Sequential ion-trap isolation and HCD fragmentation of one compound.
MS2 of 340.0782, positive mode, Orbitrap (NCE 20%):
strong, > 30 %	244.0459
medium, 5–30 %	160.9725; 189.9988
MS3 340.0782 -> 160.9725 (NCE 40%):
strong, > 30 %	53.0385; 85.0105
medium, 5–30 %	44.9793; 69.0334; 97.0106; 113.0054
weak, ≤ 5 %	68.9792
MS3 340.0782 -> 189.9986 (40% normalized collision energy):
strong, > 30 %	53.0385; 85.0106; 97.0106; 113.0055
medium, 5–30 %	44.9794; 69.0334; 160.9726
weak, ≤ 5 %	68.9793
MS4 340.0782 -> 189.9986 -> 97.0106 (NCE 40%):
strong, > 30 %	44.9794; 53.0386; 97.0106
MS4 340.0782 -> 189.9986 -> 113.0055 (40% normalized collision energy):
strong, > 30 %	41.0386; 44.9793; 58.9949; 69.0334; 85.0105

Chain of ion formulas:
C14H18N3O3S2+ -(C9H13N3O)-> C5H5O2S2+
C14H18N3O3S2+ -(C8H10N2O)-> C6H8NO2S2+ -(CH3NO2S)-> C5H5S+
Q: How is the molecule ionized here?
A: [M+H]+
Q: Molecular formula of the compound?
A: C14H17N3O3S2
Q: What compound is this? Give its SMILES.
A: Cc1ccc(S(=O)(=O)N2CCCC(Oc3ncccn3)C2)s1
